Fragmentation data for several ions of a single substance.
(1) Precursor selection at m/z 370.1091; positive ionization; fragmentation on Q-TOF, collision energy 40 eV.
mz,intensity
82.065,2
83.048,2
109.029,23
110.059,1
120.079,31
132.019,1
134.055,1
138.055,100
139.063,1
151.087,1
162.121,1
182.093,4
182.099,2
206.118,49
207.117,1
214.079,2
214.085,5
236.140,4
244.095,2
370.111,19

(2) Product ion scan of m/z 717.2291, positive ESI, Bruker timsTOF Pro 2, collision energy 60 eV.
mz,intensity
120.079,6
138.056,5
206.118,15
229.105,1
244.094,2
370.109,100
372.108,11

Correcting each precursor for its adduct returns 347.1199 from 370.1091 as [M+Na]+, 347.1199 from 717.2291 as [2M+Na]+.
- Assigned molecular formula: C18H21NO4S
- Assigned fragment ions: from the [M+Na]+ precursor, 214.085 C11H13NNaO2+; 206.118 C12H16NO2+; 138.055 C7H8NO2+; 120.079 C6H11NNa+; 109.029 C6H5O2+
- What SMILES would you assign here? CN(C(=O)c1occc1CS(=O)(=O)c1ccccc1)C1CCCC1
